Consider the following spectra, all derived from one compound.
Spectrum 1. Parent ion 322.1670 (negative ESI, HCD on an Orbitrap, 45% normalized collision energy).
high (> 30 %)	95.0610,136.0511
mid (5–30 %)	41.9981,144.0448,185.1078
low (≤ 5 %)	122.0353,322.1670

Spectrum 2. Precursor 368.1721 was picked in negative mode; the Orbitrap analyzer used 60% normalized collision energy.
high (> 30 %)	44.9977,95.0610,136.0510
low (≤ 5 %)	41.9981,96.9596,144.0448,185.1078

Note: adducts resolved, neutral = 323.1743 from 322.1670 as [M-H]-, 323.1739 from 368.1721 as [M+HCOO]-.
Which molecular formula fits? C18H21N5O. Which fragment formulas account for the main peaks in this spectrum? from the [M-H]- precursor, 185.1078 C12H13N2-, 136.0511 C6H6N3O-, 95.0610 C5H7N2-, 41.9981 CNO-. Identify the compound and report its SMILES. Cc1cc(C)n(Cc2cccc(C(=O)Nc3c(C)n[nH]c3C)c2)n1.
